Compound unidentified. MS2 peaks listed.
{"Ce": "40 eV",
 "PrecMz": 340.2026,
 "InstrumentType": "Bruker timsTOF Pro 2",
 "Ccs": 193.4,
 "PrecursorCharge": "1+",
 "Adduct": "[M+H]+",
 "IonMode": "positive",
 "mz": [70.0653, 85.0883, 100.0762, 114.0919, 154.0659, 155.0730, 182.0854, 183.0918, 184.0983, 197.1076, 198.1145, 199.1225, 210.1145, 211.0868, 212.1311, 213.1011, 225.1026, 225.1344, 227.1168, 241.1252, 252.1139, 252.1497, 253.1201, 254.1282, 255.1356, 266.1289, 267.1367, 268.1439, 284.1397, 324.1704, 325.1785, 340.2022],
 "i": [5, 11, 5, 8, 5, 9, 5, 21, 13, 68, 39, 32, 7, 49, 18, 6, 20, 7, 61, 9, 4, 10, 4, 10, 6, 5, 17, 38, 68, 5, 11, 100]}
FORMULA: C20H25N3O2
SMILES: CN(C)c1ccc(-c2cncc(C(=O)N3CCOCC3(C)C)c2)cc1
